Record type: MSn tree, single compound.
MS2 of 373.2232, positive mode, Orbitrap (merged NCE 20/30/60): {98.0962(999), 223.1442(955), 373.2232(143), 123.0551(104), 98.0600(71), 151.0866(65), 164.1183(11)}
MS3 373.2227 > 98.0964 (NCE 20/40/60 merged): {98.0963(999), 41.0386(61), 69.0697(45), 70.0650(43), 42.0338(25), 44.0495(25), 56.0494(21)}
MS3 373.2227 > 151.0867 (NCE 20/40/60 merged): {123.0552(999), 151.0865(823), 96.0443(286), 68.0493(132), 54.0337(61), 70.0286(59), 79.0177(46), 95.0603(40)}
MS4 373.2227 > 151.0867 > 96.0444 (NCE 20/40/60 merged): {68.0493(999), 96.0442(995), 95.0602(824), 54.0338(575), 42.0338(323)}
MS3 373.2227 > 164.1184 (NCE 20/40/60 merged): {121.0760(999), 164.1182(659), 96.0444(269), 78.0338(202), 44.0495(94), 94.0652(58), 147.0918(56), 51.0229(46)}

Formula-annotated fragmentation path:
C20H29N4O3+ -(C14H17N3O3)-> C6H12N+
C20H29N4O3+ -(C12H18N2O2)-> C8H11N2O+ -(C3H5N)-> C5H6NO+
C20H29N4O3+ -(C11H15NO3)-> C9H14N3+
{"adduct": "[M+H]+", "formula": "C20H28N4O3", "smiles": "CN1CC(C(=O)N2CCC(COc3cc(C4CCC4)ncn3)CC2)CC1=O"}
